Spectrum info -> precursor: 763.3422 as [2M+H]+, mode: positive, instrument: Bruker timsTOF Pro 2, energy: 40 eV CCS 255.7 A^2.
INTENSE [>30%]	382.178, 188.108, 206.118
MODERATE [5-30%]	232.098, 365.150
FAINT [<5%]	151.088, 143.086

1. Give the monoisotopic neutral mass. 381.1689
2. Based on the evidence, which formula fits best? C21H23N3O4
3. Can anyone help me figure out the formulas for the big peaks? 382.178 C21H24N3O4+, 206.118 C12H16NO2+, 188.108 C12H14NO+
4. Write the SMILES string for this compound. NC(=O)c1ccc(CNC(=O)N2CCC(c3ccccc3C(=O)O)CC2)cc1
